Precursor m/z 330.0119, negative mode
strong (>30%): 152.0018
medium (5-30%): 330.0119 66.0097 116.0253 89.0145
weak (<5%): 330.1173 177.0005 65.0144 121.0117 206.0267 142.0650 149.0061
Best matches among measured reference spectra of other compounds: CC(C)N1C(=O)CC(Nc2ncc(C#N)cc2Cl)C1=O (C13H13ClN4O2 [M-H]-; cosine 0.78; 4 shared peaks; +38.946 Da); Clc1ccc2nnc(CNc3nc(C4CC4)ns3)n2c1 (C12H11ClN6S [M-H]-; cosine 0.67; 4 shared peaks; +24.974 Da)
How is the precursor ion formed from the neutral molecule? [M-H]-
Exact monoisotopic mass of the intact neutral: 331.0182
Candidate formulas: C12H11ClFN3O3S (-0.6 ppm), C9H5F3N7O2P (-0.8 ppm), C15H10ClN3O2S (+2.9 ppm), C7H6ClF4N7O2 (-4.8 ppm), C13H6FN5O3S (+4.9 ppm); 51 CHNOPSFCl formulas within 5 ppm
Chemical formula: C15H10ClN3O2S
What's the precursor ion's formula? C15H9ClN3O2S-
Connectivity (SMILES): O=C(CSc1nc(=O)n2cc(Cl)ccc2n1)c1ccccc1
What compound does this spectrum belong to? 7-chloro-2-[(2-oxo-2-phenylethyl)sulfanyl]-4H-pyrido[1,2-a][1,3,5]triazin-4-one
Instrument: Orbitrap ID-X, MSn scans merged into one pseudo-MS2
Collision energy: stepped or merged NCE 20/30/40/60
